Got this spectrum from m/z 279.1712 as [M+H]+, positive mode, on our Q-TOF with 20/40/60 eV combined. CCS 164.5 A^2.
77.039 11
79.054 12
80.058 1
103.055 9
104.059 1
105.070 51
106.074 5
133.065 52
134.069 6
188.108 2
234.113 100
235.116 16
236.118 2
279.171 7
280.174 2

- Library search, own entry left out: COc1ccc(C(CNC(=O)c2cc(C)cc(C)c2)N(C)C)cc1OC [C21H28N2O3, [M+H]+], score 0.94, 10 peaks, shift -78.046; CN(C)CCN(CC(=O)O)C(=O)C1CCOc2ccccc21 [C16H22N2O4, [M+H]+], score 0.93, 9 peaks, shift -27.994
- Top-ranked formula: C15H22N2O3
- Fragment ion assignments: 234.113 C13H16NO3+; 133.065 C9H9O+; 105.070 C8H9+
- Canonical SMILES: Cc1ccc(C)c(C(=O)N(CCN(C)C)CC(=O)O)c1
- Chemical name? 2-{N-[2-(dimethylamino)ethyl]-1-(2,5-dimethylphenyl)formamido}acetic acid
